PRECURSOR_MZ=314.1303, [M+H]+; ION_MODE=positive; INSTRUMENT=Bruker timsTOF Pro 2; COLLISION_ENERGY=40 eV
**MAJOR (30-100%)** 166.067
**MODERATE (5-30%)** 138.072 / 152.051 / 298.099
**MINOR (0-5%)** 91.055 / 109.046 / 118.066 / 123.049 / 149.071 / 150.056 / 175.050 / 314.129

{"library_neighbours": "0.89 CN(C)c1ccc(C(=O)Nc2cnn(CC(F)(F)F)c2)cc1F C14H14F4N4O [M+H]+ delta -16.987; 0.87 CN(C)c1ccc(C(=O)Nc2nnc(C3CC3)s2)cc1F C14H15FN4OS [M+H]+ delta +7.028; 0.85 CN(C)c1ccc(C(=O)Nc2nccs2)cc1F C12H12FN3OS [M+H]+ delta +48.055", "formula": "C17H16FN3O2", "fragments": "166.067 C9H9FNO+, 152.051 C8H7FNO+, 138.072 C8H9FN+", "smiles": "Cc1nc2ccc(NC(=O)c3ccc(N(C)C)c(F)c3)cc2o1"}
